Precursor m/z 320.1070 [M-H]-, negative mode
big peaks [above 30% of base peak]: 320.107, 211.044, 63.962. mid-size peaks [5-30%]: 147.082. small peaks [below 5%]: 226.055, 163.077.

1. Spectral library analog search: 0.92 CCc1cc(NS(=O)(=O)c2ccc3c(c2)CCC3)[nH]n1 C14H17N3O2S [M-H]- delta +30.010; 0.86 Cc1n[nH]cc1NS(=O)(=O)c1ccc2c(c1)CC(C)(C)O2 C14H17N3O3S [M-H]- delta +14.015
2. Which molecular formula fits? C15H19N3O3S
3. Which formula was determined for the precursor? C15H18N3O3S-
4. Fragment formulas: 211.044 C10H11O3S-; 147.082 C10H11O-; 63.962 O2S-
5. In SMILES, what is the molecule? Cc1n[nH]c(C)c1NS(=O)(=O)c1ccc2c(c1)CC(C)(C)O2
6. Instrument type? Orbitrap ID-X
7. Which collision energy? stepped or merged NCE 20/45/60
